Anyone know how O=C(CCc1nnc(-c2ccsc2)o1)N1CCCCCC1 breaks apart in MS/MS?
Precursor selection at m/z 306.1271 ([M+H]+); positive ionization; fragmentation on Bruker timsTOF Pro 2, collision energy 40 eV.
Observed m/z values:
**Dominant** 136.0223; 207.0231 [C9H7N2O2S+]
**Intermediate** 165.0126 [C7H5N2OS+]; 137.0194 [C6H5N2S+]; 110.9905; 100.1126 [C6H14N+]; 182.1184; 109.0113; 110.0065; 153.0122 [C6H5N2OS+]; 179.0279 [C8H7N2OS+]; 151.0331 [C7H7N2S+]; 209.0199; 154.1229 [C9H16NO+]
**Minor** 100.0398
